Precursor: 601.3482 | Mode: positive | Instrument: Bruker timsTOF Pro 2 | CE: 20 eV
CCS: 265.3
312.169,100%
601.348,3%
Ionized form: [2M+Na]+
What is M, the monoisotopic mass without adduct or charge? 289.1790
Formula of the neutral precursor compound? C16H23N3O2
